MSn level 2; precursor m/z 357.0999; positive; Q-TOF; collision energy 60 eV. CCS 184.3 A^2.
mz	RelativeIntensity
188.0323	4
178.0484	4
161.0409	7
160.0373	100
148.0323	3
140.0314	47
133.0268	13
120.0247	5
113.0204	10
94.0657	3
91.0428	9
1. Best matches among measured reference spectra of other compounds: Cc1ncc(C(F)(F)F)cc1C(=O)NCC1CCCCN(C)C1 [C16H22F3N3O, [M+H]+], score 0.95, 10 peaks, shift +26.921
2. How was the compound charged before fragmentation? [M+H]+
3. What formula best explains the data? C15H15F3N4OS
4. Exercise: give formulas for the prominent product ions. 188.0323 C8H5F3NO+; 160.0373 C7H5F3N+; 120.0247 C7H3FN+
5. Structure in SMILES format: Cc1ncc(C(F)(F)F)cc1C(=O)Nc1nc2c(s1)CC(N)CC2
6. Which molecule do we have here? N-[(6S)-6-amino-4,5,6,7-tetrahydro-1,3-benzothiazol-2-yl]-2-methyl-5-(trifluoromethyl)pyridine-3-carboxamide
